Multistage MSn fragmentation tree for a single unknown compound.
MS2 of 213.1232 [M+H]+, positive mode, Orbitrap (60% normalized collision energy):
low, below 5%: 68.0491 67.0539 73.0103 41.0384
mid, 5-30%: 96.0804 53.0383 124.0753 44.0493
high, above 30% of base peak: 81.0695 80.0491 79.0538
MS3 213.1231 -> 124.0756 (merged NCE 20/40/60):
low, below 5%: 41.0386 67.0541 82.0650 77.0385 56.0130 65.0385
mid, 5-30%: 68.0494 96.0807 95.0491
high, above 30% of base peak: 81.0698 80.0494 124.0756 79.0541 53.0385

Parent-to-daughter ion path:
C10H17N2O3+ -(C3H7NO2)-> C7H10NO+
{"formula": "C10H16N2O3", "smiles": "CC(NC(=O)N1CC2CCC1C2)C(=O)O"}
